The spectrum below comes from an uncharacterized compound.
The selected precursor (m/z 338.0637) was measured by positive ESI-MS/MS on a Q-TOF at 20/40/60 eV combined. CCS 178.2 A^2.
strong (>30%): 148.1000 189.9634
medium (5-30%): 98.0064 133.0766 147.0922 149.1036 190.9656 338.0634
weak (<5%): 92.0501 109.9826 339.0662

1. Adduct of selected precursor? [M+H]+
2. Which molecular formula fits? C14H15N3O3S2
3. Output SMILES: CN1CCN(C(=O)c2csc(S(N)(=O)=O)c2)c2ccccc21
